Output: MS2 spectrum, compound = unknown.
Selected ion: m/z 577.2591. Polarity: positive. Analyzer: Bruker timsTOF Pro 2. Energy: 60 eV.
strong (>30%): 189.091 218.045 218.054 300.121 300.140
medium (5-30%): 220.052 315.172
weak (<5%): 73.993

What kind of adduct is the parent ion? [2M+Na]+
Neutral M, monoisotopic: 277.1348
Proposed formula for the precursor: C24H46N2NaO8S2+
What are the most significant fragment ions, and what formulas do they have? 218.045 C6H13NNaO4S+
Annotation, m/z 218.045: C6H13NNaO4S+
Elemental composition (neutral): C12H23NO4S
Compute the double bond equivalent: 2
Which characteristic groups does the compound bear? ester, methoxy, sulfonamide
Inferred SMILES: COC(=O)C(C)CS(=O)(=O)N(C)C(C)C1(C)CC1
